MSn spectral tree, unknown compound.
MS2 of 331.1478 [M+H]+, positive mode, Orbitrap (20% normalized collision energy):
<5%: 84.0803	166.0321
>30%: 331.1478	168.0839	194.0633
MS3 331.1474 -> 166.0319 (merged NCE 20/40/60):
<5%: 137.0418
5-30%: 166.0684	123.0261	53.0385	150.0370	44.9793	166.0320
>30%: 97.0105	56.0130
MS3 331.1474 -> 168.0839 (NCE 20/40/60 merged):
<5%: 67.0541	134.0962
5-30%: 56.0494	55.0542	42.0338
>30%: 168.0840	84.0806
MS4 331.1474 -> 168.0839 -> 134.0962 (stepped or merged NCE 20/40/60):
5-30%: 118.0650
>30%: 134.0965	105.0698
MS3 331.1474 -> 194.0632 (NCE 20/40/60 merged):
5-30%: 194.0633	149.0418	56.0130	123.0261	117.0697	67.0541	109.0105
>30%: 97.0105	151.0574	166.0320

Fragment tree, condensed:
C18H23N2O2S+ -(C10H15NO)-> C8H8NOS+
C18H23N2O2S+ -(C9H9NO2)-> C9H14NS+ -(H2S)-> C9H12N+
C18H23N2O2S+ -(C8H11NO)-> C10H12NOS+
Formula	C18H22N2O2S
Smiles	CCOc1ccc(NC(=O)N2CCC(c3cccs3)CC2)cc1
